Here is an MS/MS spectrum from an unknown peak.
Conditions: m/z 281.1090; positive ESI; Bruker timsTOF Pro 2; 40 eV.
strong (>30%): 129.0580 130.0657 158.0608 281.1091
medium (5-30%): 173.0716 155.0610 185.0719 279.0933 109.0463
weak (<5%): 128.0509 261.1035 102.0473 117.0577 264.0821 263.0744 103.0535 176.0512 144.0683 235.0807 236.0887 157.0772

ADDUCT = [M+H]+
FRAGMENTS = 261.1035 C17H13N2O+, 185.0719 C11H9N2O+, 173.0716 C10H9N2O+, 158.0608 C10H8NO+, 109.0463 C7H6F+
DIAGNOSTIC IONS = 109.0463 = fluorobenzyl
FORMULA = C17H13FN2O
NAME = N-[(4-fluorophenyl)methyl]quinoline-6-carboxamide
SMILES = N(Cc1ccc(F)cc1)C(=O)c1ccc2ncccc2c1
